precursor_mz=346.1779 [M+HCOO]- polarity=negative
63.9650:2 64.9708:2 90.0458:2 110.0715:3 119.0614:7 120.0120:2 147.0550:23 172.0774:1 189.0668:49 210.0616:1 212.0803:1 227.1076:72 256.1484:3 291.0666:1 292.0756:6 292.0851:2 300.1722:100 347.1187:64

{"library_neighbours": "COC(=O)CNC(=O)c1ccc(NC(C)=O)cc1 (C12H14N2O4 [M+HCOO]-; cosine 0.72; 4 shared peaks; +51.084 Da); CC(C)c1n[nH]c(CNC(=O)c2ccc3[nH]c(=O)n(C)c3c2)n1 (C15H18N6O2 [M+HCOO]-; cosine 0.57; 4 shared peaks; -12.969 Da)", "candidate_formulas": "C10H23N9S (-0.1 ppm), C12H26F3N3S (-0.9 ppm), C14H24FN3O3 (-1.6 ppm), C17H23N3O2 (+2.2 ppm), C14H27N3O2S (-9.0 ppm); 15 CHNOPSFCl formulas within 10 ppm", "formula": "C17H23N3O2", "fragments": "300.1722 C17H22N3O2-, 189.0668 C10H9N2O2-, 147.0550 C8H7N2O-", "groups": "amide, urea, benzene ring, piperidine", "smiles": "C=CC1CCN(C(=O)NCc2cccc(NC(C)=O)c2)CC1", "instrument": "Bruker timsTOF Pro 2", "collision_energy": "20/40/60 eV combined", "ccs": "184.4"}
